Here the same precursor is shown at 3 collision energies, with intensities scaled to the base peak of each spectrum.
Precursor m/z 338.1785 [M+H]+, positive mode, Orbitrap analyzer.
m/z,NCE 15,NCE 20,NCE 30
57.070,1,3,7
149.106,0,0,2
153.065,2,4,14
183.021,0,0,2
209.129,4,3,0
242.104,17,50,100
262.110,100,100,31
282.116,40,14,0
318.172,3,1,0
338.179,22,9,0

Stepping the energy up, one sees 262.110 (C12H13FN5O+) lose its lead to 242.104 (C12H12N5O+).
Q: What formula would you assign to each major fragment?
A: 282.116 C12H14F2N5O+, 262.110 C12H13FN5O+, 242.104 C12H12N5O+
Q: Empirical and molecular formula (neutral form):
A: C16H21F2N5O
Q: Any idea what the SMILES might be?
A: n1c(C(=O)Nc2c(C(F)F)n[nH]c2C)cc(C2CC2)n1C(C)(C)C
